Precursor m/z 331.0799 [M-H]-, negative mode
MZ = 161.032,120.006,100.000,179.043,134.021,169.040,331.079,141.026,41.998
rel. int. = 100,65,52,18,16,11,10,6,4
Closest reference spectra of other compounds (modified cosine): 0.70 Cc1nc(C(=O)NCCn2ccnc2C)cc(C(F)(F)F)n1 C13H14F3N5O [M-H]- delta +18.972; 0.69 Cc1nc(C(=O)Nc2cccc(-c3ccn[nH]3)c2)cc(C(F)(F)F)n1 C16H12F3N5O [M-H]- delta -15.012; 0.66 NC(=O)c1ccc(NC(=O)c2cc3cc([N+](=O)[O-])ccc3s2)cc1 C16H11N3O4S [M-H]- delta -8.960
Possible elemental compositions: C9H8F4N10 (+0.7 ppm), C10H13FN6O6 (-2.7 ppm), C16H11F3N4O (-4.0 ppm); 46 CHNOPSFCl formulas within 5 ppm
Composition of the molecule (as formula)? C16H11F3N4O
Putative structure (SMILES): Cc1nc(C(=O)Nc2cccc3ncccc23)cc(C(F)(F)F)n1
Instrument: Orbitrap ID-X
Collision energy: 45% (normalized)
